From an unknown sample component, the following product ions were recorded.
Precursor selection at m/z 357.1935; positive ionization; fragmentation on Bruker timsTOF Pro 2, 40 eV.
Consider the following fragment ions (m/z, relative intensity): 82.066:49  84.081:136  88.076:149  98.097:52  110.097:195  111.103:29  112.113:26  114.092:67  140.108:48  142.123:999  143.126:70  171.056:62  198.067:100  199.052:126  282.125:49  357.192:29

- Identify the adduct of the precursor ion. [M+H]+
- Monoisotopic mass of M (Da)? 356.1848
- Identify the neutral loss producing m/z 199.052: C8H18N2O
- Which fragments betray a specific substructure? 84.081 = tetrahydropyridinium (piperidine type)
- What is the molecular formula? C19H24N4O3
- Unsaturation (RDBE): 10
- Compound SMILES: c1ccccc1Oc1cnc(C(=O)NC2CCN(CCOC)CC2)cn1
